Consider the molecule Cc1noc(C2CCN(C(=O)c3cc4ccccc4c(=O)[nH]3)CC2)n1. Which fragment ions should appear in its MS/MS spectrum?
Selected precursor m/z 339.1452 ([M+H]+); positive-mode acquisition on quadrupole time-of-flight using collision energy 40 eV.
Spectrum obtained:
s above 30% of base peak | 144.045 [C9H6NO+]
m 5-30% | 89.039 172.040 [C10H6NO2+]
w below 5% | 117.034
